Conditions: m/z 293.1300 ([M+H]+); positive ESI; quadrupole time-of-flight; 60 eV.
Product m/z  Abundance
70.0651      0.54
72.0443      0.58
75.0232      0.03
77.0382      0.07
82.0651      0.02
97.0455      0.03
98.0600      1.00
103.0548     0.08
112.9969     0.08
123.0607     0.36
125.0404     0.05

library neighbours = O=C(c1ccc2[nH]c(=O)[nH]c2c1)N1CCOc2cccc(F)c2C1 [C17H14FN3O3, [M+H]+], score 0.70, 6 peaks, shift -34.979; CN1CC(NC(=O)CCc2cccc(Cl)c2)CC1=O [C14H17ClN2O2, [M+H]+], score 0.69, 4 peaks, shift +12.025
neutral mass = 292.1223
formula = C15H17FN2O3
smiles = O=C1CCCC(C(=O)N2CCOc3cccc(F)c3C2)N1
